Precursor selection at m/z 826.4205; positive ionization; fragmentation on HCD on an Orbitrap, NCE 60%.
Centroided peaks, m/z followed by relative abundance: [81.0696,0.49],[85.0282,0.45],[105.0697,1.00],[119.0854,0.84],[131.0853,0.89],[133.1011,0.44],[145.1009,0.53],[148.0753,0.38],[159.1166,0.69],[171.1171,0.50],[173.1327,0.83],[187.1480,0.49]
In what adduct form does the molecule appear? [M+NH4]+. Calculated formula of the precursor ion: C41H64NO16+. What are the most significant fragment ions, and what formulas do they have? 187.1480 C14H19+; 173.1327 C13H17+; 171.1171 C13H15+; 159.1166 C12H15+; 145.1009 C11H13+; 131.0853 C10H11+; 119.0854 C9H11+; 105.0697 C8H9+. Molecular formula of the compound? C41H60O16. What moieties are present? carboxylic acid; ester; aldehyde; alcohol; glycoside. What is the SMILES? C=C1CCC2(C(=O)OC3OC(CO)C(O)C(O)C3O)CCC3(C)C(=CCC4C5(C)CC(O)C(OC6OC(C(=O)O)C(O)C(O)C6O)C(C)(C=O)C5CCC43C)C2C1.
